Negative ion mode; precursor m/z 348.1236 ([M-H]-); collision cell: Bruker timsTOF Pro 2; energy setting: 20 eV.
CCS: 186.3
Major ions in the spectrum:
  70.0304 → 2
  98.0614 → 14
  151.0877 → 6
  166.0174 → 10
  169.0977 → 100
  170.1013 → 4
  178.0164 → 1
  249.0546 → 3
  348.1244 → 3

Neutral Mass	349.1306
Precursor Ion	C16H19ClN5O2-
Fragments	249.0546 C11H10ClN4O-; 169.0977 C8H13N2O2-; 166.0174 C7H5ClN3-; 151.0877 C8H11N2O-; 98.0614 C5H8NO-
Formula	C16H20ClN5O2
Rdbe	9
Groups	amide; pyrazole; pyrimidine; aryl chloride
Smiles	O=C(CCNC(=O)C1CCC1)NCCc1cnc2c(Cl)cnn2c1
